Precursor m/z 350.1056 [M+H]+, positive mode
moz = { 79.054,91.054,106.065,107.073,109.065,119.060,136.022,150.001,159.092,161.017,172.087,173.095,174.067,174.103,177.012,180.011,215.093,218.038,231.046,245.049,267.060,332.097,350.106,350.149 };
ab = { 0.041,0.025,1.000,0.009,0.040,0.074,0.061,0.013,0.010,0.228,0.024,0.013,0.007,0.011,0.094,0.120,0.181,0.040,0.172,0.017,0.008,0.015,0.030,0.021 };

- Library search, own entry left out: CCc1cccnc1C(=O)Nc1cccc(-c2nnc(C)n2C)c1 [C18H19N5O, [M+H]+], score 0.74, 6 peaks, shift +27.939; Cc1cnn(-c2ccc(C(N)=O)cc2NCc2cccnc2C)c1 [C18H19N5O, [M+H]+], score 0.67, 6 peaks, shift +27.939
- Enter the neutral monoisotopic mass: 349.0997
- Suggest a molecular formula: C18H15N5OS
- Annotate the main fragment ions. 215.093 C11H11N4O+, 136.022 C7H6NS+, 106.065 C7H8N+, 79.054 C6H7+
- SMILES: CC(=O)c1nnc(-c2nc3ccccc3s2)n1Nc1ccc(C)cc1
- Instrument: Orbitrap ID-X
- CE: NCE 30%
